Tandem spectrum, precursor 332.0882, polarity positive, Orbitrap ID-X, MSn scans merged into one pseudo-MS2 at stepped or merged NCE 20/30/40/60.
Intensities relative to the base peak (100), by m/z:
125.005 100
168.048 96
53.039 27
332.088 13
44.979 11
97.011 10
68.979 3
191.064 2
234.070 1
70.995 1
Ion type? [M+H]+
Interpret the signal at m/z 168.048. C8H10NOS+
Top-ranked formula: C16H17N3OS2
Anyone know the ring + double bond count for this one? 10
What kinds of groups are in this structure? amide, thiophene, pyrazole
Please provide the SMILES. Cc1csc(C(=O)NCCn2nc(-c3cccs3)cc2C)c1
